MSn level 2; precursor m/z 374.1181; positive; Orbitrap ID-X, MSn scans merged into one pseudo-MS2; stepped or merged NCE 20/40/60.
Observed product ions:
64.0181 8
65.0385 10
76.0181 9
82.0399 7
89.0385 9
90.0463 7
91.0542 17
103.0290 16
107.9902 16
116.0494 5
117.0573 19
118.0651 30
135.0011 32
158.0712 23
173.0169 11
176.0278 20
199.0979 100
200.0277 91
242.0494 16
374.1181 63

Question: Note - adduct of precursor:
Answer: [M+H]+
Question: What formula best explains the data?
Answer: C19H15N7S
Question: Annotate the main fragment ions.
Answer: 135.0011 C6H3N2S+, 91.0542 C7H7+, 90.0463 C7H6+, 89.0385 C7H5+
Question: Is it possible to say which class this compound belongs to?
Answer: Triazoles
Question: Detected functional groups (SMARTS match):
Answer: aniline nitrogen, benzene ring, pyrimidine
Question: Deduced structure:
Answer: Cc1cccc(-c2nc3nc(C)cc(Nc4cccc5nsnc45)n3n2)c1
